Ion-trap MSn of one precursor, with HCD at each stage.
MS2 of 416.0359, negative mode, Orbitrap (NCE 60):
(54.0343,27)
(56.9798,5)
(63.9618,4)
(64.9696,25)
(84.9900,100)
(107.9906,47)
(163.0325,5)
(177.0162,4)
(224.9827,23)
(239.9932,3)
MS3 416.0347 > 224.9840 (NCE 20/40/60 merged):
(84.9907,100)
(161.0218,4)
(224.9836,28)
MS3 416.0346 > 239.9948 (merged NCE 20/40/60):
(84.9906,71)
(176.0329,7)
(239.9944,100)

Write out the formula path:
C16H13F3N3O3S2- -(C9H9N3S)-> C7H4F3O3S-
C16H13F3N3O3S2- -(C9H8N2S)-> C7H5F3NO3S-
What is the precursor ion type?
[M-H]-
Molecular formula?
C16H14F3N3O3S2
Candidate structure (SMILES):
Cn1nc(-c2cccs2)cc1CNS(=O)(=O)c1ccc(OC(F)(F)F)cc1
